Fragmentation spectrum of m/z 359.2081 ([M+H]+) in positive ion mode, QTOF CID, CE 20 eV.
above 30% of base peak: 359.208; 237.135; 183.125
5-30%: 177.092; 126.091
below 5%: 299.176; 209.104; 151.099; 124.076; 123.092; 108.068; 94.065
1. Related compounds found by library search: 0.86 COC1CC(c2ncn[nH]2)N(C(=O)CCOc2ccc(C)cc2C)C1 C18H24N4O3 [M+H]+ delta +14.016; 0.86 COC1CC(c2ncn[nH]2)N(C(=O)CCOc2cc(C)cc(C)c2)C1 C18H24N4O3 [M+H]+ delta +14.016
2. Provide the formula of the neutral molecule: C19H26N4O3
3. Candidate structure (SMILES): COC1CN(C(=O)CCOc2cccc(C)c2C)CC1c1cn(C)nn1
